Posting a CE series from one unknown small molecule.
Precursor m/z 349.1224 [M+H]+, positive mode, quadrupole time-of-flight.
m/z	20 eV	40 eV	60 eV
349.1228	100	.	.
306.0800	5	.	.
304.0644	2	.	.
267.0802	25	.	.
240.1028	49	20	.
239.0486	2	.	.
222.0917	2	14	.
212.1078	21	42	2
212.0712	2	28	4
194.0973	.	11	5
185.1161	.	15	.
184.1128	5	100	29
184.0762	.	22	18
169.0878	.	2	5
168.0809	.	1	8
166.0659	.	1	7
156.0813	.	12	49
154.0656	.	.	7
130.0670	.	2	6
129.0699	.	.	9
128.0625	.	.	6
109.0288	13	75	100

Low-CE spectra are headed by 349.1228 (C17H21N2O4S+); high-CE spectra are headed by 109.0288 (C6H5O2+).
- Annotate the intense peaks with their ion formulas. 267.0802 C12H15N2O3S+; 240.1028 C15H14NO2+; 222.0917 C15H12NO+; 212.1078 C14H14NO+; 212.0712 C13H10NO2+; 194.0973 C14H12N+; 184.1128 C13H14N+; 184.0762 C12H10NO+
- Which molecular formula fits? C17H20N2O4S
- 2D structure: Cc1occc1C(=O)N1CCCc2ccc(S(=O)(=O)N(C)C)cc21
